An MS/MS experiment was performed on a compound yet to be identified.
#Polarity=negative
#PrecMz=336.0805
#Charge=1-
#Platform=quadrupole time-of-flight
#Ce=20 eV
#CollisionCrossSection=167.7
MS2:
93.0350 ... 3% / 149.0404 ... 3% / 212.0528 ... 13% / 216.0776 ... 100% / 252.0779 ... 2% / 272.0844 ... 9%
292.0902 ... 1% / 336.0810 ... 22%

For [M-H]- the neutral molecule weighs 336.0805 + 1.0073 = 337.0878.
86 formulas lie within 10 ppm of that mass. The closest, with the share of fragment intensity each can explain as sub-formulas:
C10H19N5O4S2 -0.2 ppm, 100%
C15H13F2N3O4 +1.1 ppm, 100%
C18H15N3O2S -2.1 ppm, 100%
C15H13F2N3O4 and C10H19N5O4S2 explain the fragments about equally well. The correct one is C15H13F2N3O4 (+1.1 ppm, RDBE 10).
Assign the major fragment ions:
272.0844 C14H11FN3O2-, loss of CHFO2
216.0776 C11H10N3O2-, loss of C4H2F2O2
212.0528 C10H8F2NO2-, loss of C5H4N2O2
149.0404 C9H6FO-, loss of C6H6FN3O3
93.0350 C6H5O-, loss of C9H7F2N3O3
Matched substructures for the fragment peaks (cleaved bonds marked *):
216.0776 *Cn1ccc(NC(=O)c2ccc(O*)cc2)n1
212.0528 *NC(=O)c1ccc(OC2CC2(F)F)cc1
93.0350 *Oc1ccc(*)cc1
Compound: 2-{3-[4-(2,2-difluorocyclopropoxy)benzamido]-1H-pyrazol-1-yl}acetic acid. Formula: C15H13F2N3O4. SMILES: O=C(O)Cn1ccc(NC(=O)c2ccc(OC3CC3(F)F)cc2)n1.
